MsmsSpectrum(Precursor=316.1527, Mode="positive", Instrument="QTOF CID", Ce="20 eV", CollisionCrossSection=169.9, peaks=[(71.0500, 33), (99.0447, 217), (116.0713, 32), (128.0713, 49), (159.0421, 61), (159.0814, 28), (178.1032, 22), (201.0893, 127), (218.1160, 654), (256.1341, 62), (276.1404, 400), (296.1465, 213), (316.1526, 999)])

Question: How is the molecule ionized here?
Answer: [M+H]+
Question: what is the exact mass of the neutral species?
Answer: 315.1446
Question: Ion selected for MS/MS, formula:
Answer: C16H21F3NO2+
Question: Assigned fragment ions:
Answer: 276.1404 C16H19FNO2+; 218.1160 C11H15F3N+; 99.0447 C5H7O2+
Question: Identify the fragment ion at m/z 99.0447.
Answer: C5H7O2+
Question: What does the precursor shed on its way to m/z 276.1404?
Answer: F2H2
Question: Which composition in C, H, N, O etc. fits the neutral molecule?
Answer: C16H20F3NO2
Question: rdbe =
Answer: 6
Question: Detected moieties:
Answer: amide, benzene ring, trifluoromethyl
Question: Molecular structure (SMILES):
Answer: C(F)(F)(F)c1ccc(C(C)(C)CNC(=O)C2CCOC2)cc1
